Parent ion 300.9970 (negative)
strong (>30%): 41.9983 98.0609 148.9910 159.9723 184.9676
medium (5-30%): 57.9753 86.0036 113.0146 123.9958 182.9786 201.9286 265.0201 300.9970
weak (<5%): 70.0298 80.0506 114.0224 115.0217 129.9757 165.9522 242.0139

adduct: [M-H]-
formula: C12H12Cl2N2OS
smiles: O=C(NC(=S)Nc1ccc(Cl)cc1Cl)C1CCC1
instrument: Orbitrap ID-X, MSn scans merged into one pseudo-MS2
collision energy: stepped or merged NCE 20/30/40/60
